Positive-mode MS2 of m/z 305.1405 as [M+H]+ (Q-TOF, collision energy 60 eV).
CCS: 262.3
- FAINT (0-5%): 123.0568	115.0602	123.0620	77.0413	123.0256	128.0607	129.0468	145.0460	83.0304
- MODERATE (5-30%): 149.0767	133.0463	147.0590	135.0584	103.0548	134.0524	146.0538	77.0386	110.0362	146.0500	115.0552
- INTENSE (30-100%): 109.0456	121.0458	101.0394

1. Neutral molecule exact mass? 304.1336
2. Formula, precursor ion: C15H18FN4O2+
3. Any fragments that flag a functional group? 109.0456 = fluorobenzyl, 77.0386 = phenyl
4. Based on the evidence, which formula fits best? C15H17FN4O2
5. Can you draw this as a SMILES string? c1cc(C2(NC(=O)c3cn(C)nn3)CCOCC2)ccc1F
